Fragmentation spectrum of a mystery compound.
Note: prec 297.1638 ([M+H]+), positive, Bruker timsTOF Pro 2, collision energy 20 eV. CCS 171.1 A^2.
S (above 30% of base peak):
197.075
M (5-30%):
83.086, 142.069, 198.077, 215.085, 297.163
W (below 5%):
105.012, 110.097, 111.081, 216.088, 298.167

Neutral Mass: 296.1558
Fragments: 215.085 C9H15N2O2S+; 197.075 C9H13N2OS+; 83.086 C6H11+
Formula: C15H24N2O2S
Smiles: O=S(Cc1noc(C2CCCCC2)n1)C1CCCCC1
